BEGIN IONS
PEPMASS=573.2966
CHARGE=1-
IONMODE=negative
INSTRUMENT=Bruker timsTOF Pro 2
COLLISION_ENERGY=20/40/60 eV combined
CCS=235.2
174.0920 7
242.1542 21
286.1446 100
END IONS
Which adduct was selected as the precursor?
[2M-H]-
Exact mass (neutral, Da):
287.1521
Molecular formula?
C17H21NO3
For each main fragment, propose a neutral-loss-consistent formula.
286.1446 C17H20NO3-; 242.1542 C16H20NO-; 174.0920 C11H12NO-
Which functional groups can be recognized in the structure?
carboxylic acid, amide, benzene ring, pyrrolidine
Annotation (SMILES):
CC1(C(=O)O)CCN(C(=O)c2ccc3c(c2)CCCC3)C1
